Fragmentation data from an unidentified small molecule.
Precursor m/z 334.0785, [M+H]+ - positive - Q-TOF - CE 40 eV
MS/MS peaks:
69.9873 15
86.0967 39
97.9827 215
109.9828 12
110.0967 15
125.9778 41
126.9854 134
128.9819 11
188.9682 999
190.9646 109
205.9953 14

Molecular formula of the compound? C13H19NO5S2
Please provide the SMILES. CC(C)CN(CCC(=O)O)C(=O)c1ccc(S(C)(=O)=O)s1
